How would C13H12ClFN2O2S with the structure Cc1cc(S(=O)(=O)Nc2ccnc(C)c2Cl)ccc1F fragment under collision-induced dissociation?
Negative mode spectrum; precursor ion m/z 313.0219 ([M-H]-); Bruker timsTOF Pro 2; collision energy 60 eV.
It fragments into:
mz 65.014 intensity 0.25 | mz 104.037 intensity 0.08 annotation C6H4N2- | mz 105.046 intensity 1.00 annotation C6H5N2- | mz 109.046 intensity 0.08 annotation C7H6F- |
mz 125.040 intensity 0.06 | mz 140.014 intensity 0.16 | mz 141.023 intensity 0.68 annotation C6H6ClN2- | mz 197.051 intensity 0.04
